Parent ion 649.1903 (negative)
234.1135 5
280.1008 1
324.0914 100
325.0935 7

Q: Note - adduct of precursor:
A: [2M-H]-
Q: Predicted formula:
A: C15H19NO5S
Q: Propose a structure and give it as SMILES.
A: CCOc1cc(C(=O)NC2(C(=O)O)CCSC2)ccc1OC
Q: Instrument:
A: Bruker timsTOF Pro 2
Q: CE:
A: 20 eV
Q: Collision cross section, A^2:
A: 243.8
